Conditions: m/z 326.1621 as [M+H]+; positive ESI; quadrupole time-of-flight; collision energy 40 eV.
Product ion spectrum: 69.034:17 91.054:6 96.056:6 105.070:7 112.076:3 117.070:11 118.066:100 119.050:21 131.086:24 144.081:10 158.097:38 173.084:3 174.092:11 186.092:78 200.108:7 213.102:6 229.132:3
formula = C17H19N5O2
groups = amide, benzene ring
smiles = Cc1ccc(-c2nc(CCNC(=O)C(C)n3cncn3)co2)cc1
